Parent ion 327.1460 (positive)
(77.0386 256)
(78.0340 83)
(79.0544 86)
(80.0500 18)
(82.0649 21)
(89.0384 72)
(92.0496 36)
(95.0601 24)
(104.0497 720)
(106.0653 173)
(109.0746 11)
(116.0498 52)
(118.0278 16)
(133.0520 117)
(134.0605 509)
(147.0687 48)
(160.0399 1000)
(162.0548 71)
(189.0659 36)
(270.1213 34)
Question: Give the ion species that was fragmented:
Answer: [M+H]+
Question: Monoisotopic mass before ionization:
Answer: 326.1379
Question: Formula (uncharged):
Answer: C17H18N4O3
Question: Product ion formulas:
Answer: 160.0399 C9H6NO2+; 134.0605 C8H8NO+; 104.0497 C7H6N+
Question: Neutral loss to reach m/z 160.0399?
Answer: C8H13N3O
Question: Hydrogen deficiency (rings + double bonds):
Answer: 11
Question: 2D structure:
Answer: Cc1ccc2oc(C(=O)N3CCCC(c4noc(C)n4)C3)cc2n1
Question: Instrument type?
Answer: Bruker timsTOF Pro 2
Question: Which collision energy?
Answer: 60 eV
Question: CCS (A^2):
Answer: 180.3
